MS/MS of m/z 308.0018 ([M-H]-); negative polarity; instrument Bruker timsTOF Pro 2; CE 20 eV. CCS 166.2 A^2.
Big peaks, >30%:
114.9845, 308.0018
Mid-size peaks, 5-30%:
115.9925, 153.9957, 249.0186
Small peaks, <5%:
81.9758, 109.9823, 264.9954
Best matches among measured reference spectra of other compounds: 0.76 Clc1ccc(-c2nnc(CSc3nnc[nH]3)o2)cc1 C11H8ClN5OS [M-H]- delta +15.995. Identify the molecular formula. C11H8ClN5O2S. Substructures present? thioether, benzene ring, aryl chloride. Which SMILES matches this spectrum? c1(SCc2nnc(-c3cccc(Cl)c3)o2)nnc(O)[nH]1.
